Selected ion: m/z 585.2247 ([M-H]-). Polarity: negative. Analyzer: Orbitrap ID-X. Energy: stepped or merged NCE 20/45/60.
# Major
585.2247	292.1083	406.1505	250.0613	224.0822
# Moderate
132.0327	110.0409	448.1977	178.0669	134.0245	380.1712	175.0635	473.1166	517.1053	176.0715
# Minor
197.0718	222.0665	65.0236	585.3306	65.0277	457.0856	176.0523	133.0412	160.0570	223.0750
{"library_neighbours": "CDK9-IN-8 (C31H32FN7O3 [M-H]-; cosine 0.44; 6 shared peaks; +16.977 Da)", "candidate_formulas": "C39H32F2O3 (0.0 ppm), C20H40F5N6O2PS2 (+1.3 ppm), C23H47Cl2F2N2O4PS (-3.3 ppm), C31H31FN6O5 (-3.4 ppm); 307 CHNOPSFCl formulas within 5 ppm", "formula": "C31H31FN6O5", "precursor_ion": "C31H30FN6O5-", "fragments": "448.1977 C24H26N5O4-, 406.1505 C21H20N5O4-, 292.1083 C17H14N3O2-, 250.0613 C14H8N3O2-, 224.0822 C13H10N3O-, 178.0669 C10H9FNO-, 134.0245 C7H4NO2-, 110.0409 C6H5FN-", "smiles": "O=C(NCCN1CCOCC1)c1cc2c(Oc3ccc(NC(=O)C4(C(=O)Nc5ccc(F)cc5)CC4)cc3)ccnc2[nH]1", "name": "Tyrosine kinase inhibitor"}
